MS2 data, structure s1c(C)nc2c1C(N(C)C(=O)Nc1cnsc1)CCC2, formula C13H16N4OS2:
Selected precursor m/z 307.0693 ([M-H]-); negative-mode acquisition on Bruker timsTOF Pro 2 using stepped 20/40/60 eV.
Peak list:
+++ over 30%:
307.070 / 124.981
++ 5 to 30%:
156.023 / 97.971 / 181.080 / 122.036 / 81.976 / 99.003
+ up to 5%:
70.997 / 215.094 / 112.022 / 233.021
Ion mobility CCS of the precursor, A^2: 174.9
